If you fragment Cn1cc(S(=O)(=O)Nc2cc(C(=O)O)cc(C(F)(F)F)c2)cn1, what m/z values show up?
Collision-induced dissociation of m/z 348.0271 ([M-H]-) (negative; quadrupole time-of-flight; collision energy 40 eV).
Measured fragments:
m_z:79.0308 | int:0.07; m_z:81.0463 | int:0.25; m_z:130.9916 | int:0.04; m_z:142.9917 | int:0.28; m_z:145.0078 | int:0.71; m_z:147.0296 | int:0.09; m_z:148.0132 | int:0.08; m_z:158.0216 | int:0.10; m_z:159.0304 | int:0.39; m_z:160.0380 | int:1.00; m_z:175.0254 | int:0.37; m_z:198.0406 | int:0.07
